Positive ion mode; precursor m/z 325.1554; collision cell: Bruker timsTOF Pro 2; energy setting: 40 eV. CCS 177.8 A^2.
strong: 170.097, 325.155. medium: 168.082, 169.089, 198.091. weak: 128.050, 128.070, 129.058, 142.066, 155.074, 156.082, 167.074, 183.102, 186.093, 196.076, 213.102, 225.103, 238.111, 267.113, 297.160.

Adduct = [M+H]+
Formula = C19H20N2O3
Smiles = O=C(O)C1CCCN(C(=O)c2cc(C3CC3)nc3ccccc23)C1
